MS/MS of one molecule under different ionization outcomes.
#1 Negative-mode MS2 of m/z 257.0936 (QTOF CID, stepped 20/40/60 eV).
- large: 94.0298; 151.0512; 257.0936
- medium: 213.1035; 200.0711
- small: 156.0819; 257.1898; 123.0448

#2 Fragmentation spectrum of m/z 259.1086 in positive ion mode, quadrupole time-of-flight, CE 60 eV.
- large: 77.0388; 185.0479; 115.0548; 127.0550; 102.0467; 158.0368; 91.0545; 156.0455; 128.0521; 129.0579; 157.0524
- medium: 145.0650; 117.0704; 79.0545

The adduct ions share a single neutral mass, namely 258.1009 from 257.0936 as [M-H]-; 258.1013 from 259.1086 as [M+H]+.
Formula: C14H14N2O3
Fragments: from the [M-H]- precursor, 213.1035 C13H13N2O-; 200.0711 C12H10NO2-; 151.0512 C7H7N2O2-; 94.0298 C5H4NO-
Smiles: CNC(=O)c1cc(Oc2cccc(O)c2C)ccn1
